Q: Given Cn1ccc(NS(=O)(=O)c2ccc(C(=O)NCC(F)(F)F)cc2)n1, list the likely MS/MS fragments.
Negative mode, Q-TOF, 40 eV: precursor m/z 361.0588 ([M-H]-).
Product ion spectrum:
81.0323|4.7%
93.0334|4.1%
96.0568|5.1%
103.9946|7.6%
141.0001|3.0%
156.0568|9.1%
157.0646|21.9%
172.0881|10.2%
201.0407|28.1%
202.0482|27.6%
209.0820|5.9%
218.0436|17.7%
242.0606|12.0%
262.0661|12.4%
266.0100|4.4%
277.0924|4.0%
281.0663|48.9%
282.0739|100.0%
297.0995|2.9%
361.0571|4.9%
